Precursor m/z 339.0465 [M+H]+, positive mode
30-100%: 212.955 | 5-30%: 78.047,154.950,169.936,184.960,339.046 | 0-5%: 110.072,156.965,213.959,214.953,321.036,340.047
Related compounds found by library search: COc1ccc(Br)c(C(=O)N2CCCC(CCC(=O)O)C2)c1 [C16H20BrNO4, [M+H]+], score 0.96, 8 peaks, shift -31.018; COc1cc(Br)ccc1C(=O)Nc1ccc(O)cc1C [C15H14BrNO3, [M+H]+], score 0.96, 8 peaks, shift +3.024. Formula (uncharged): C13H15BrN4O2. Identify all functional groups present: amide, methoxy, benzene ring, aryl bromide. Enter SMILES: CCn1cnnc1CNC(=O)c1ccc(OC)c(Br)c1. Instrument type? Bruker timsTOF Pro 2. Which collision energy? 20/40/60 eV combined. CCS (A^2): 175.1.
